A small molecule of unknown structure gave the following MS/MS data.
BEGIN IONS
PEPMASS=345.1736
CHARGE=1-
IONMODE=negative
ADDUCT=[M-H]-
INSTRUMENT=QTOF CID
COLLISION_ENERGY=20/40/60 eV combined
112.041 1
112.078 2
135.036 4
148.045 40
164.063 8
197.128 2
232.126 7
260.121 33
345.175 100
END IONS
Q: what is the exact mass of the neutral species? 346.1805. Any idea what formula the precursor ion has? C18H22FN4O2-. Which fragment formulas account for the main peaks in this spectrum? 260.121 C14H15FN3O-; 232.126 C13H15FN3-; 164.063 C8H7FN3-; 148.045 C8H5FN2-; 135.036 C7H4FN2-. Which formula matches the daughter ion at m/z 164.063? C8H7FN3-. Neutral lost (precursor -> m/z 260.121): C4H7NO. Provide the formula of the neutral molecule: C18H23FN4O2. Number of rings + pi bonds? 9. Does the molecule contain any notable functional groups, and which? amide, alcohol, tertiary amine, benzene ring, piperidine, imidazole, aryl fluoride. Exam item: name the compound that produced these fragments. N-cyclopropyl-2-{1-[(4-fluoro-1H-1,3-benzodiazol-2-yl)methyl]piperidin-4-yl}-2-hydroxyacetamide. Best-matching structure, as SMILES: c1ccc(F)c2nc(CN3CCC(C(O)C(=O)NC4CC4)CC3)[nH]c12.
